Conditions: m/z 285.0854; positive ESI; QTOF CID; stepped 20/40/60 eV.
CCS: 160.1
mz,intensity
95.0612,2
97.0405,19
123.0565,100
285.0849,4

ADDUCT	[M+H]+
CANDIDATE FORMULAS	C13H11F3N2O2 (+3.0 ppm), C11H8N8O2 (+3.9 ppm), C18H14ClF (+4.6 ppm), C6H8F4N8O (+8.5 ppm); 40 CHNOPSFCl formulas within 10 ppm
FORMULA	C13H11F3N2O2
SMILES	O=c1cccnn1CCOc1ccc(C(F)(F)F)cc1
